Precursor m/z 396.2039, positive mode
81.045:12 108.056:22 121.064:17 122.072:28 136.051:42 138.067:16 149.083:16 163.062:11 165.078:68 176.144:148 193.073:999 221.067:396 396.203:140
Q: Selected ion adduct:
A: [M+H]+
Q: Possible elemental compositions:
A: C21H25N5O3 (+2.2 ppm), C19H27F2N5S (+2.8 ppm), C11H23F6N9 (-3.6 ppm), C15H30FN5O4S (-9.2 ppm), C18H35Cl2N3S (+9.5 ppm); 62 CHNOPSFCl formulas within 10 ppm
Q: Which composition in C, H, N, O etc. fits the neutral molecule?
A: C21H25N5O3
Q: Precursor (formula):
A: C21H26N5O3+
Q: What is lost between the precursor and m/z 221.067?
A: C12H17N
Q: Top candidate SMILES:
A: Cn1cnc2c1c(=O)n(CC(=O)N1CCCCC1Cc1ccccc1)c(=O)n2C
Q: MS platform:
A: Bruker timsTOF Pro 2
Q: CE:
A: stepped 20/40/60 eV
Q: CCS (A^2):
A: 191.0
